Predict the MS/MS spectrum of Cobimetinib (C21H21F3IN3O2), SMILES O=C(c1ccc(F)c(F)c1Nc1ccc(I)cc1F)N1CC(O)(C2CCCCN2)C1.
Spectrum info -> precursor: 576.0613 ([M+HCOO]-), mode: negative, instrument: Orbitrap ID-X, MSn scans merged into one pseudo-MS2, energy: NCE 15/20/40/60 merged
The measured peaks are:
(126.9046,1.000) [I-] (167.0185,0.024) [C8H3F2NO-] (235.9369,0.172) [C6H4FIN-] (293.1094,0.100) (384.9632,0.024) (404.9698,0.083) (530.0533,0.573) [C21H20F3IN3O2-]
